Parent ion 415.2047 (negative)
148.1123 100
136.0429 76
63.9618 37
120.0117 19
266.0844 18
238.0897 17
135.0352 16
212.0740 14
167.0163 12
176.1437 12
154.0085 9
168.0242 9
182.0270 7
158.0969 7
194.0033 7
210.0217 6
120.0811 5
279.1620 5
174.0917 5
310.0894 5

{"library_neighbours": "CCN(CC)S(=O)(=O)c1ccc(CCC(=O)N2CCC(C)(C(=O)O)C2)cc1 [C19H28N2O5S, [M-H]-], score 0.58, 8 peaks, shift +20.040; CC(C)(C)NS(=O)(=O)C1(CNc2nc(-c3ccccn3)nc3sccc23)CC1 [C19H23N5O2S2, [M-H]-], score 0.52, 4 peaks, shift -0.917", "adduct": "[M-H]-", "formula": "C23H32N2O3S", "fragments": "266.0844 C13H16NO3S-; 238.0897 C12H16NO2S-; 212.0740 C10H14NO2S-; 148.1123 C10H14N-; 136.0429 C4H10NO2S-; 135.0352 C4H9NO2S-; 120.0117 C3H6NO2S-; 63.9618 O2S-", "groups": "amide, sulfonamide, benzene ring", "smiles": "CCc1cccc(CC)c1NC(=O)CCc1ccc(S(=O)(=O)NC(C)(C)C)cc1", "instrument": "Orbitrap ID-X", "collision_energy": "NCE 60"}
